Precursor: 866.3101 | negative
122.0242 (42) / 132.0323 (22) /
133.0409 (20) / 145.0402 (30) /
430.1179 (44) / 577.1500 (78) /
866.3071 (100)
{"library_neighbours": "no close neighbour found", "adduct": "[M-H]-", "formula": "C45H50ClN7O7S", "precursor_ion": "C45H49ClN7O7S-", "fragments": "133.0409 C7H5N2O-", "class": "Piperazines", "name": "Venetoclax", "smiles": "c1(Oc2cnc3[nH]ccc3c2)cc(N2CCN(CC3=C(c4ccc(Cl)cc4)CC(C)(C)CC3)CC2)ccc1C(=O)NS(=O)(=O)c1ccc(NCC2CCOCC2)c([N+](=O)[O-])c1", "instrument": "Orbitrap ID-X, MSn scans merged into one pseudo-MS2", "collision_energy": "NCE 20/40/45/60 merged"}
